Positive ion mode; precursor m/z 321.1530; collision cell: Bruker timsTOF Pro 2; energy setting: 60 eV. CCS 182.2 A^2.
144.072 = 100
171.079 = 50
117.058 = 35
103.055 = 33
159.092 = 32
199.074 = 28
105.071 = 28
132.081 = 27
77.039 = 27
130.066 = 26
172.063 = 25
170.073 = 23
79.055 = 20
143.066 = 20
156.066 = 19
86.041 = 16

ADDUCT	[M+H]+
FORMULA	C16H18F2N4O
FRAGMENTS	199.074 C11H9N3O+, 159.092 C10H11N2+, 86.041 C4H5FN+
GROUPS	urea; benzene ring; pyrrolidine; pyrazole
SMILES	c1c(C)ccc(-n2cc(NC(=O)N3CCC(F)(F)C3)cn2)c1C
